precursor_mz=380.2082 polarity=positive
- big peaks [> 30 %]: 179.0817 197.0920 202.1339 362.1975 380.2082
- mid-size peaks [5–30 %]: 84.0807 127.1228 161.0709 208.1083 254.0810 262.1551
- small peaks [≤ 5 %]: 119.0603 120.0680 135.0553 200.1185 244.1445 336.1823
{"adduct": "[M+H]+", "formula": "C21H25N5O2", "fragments": "362.1975 C21H24N5O+, 202.1339 C12H16N3+, 179.0817 C9H11N2O2+, 161.0709 C9H9N2O+, 84.0807 C5H10N+", "diagnostic_ions": "84.0807 = tetrahydropyridinium (piperidine type)", "smiles": "CC1Cc2c(C(=O)N3CCC(c4c[nH]c5ncccc45)CC3)n[nH]c2C(C)O1", "instrument": "Orbitrap ID-X", "collision_energy": "NCE 30%"}
